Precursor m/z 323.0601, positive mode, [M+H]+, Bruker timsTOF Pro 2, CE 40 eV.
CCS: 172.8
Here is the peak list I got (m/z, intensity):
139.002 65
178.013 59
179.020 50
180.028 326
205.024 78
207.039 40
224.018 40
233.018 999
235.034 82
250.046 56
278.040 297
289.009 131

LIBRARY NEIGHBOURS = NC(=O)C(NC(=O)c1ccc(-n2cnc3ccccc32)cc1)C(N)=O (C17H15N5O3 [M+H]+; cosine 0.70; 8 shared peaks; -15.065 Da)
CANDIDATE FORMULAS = C13H11FN4O3S (-2.4 ppm), C10H17F3O4S2 (+2.4 ppm), C9H7FN10OS (+6.0 ppm), C9H15N4O5PS (+8.5 ppm); 98 CHNOPSFCl formulas within 10 ppm
FORMULA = C13H11FN4O3S
PRECURSOR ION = C13H12FN4O3S+
SMILES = NC(=O)C(NC(=O)c1cnc(-c2ccccc2F)s1)C(N)=O
